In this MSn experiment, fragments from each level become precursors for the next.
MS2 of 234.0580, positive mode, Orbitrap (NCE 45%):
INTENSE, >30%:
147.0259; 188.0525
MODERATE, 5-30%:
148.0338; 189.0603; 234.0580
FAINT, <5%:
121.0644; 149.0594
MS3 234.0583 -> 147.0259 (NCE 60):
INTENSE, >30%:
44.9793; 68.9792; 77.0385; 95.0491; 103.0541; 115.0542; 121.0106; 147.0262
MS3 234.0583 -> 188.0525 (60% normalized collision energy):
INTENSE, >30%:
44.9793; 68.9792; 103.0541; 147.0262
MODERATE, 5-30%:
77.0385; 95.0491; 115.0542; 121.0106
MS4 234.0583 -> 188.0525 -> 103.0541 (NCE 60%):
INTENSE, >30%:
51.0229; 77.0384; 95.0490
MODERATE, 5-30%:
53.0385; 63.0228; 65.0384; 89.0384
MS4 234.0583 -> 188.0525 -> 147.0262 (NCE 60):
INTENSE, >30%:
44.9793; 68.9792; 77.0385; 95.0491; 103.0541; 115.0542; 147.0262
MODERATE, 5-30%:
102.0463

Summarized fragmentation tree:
C12H12NO2S+ -(CH2O2)-> C11H10NS+ -(C3H3NS)-> C8H7+
C12H12NO2S+ -(CH2O2)-> C11H10NS+ -(C2H3N)-> C9H7S+
Question: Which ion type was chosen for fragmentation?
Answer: [M+H]+
Question: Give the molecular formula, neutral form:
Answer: C12H11NO2S
Question: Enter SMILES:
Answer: Cc1nc(-c2ccc(CC(=O)O)cc2)cs1
